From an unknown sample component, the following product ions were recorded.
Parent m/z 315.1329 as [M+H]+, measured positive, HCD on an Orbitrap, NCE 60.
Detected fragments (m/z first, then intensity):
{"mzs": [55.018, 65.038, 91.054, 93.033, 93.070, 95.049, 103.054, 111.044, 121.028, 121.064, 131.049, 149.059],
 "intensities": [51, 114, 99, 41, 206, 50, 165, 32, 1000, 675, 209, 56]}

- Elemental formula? C17H18N2O4
- Give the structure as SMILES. CCOc1ccccc1C(=O)NN1C(=O)C2CC=CCC2C1=O
